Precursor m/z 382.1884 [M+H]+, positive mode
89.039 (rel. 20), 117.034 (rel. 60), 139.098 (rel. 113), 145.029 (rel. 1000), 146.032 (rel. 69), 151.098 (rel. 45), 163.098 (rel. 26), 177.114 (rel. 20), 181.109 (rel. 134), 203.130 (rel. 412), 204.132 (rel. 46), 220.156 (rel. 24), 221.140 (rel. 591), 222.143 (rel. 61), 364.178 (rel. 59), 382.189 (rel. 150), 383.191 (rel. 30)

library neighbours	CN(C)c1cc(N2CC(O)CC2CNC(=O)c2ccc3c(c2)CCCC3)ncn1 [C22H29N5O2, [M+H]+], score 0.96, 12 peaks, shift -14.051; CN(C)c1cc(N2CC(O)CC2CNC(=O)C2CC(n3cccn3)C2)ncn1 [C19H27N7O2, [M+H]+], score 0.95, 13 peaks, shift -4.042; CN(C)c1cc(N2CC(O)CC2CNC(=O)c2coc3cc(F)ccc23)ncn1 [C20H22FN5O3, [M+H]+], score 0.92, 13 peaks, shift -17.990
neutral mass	381.1801
candidate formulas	C20H23N5O3 (+2.7 ppm), C19H27NO7 (+6.2 ppm), C13H28N5O6P (+8.9 ppm), C18H22F3N5O (+9.1 ppm), C19H28ClF4N (-9.2 ppm); 58 CHNOPSFCl formulas within 10 ppm
formula	C20H23N5O3
precursor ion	C20H24N5O3+
fragments	221.140 C11H17N4O+; 203.130 C11H15N4+; 181.109 C8H13N4O+; 145.029 C9H5O2+; 139.098 C6H11N4+
smiles	CN(C)c1cc(N2CC(O)CC2CNC(=O)c2ccc3ccoc3c2)ncn1
instrument	Bruker timsTOF Pro 2
collision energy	40 eV
ccs	196.6
